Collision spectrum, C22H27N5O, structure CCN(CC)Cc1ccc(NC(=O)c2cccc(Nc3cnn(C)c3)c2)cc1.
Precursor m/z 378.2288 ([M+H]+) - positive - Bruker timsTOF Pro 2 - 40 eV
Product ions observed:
(145.076 | 5) C9H9N2+;
(155.061 | 15) C10H7N2+;
(157.064 | 4);
(172.087 | 54) C10H10N3+;
(200.082 | 100) C11H10N3O+
Collision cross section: 189.3
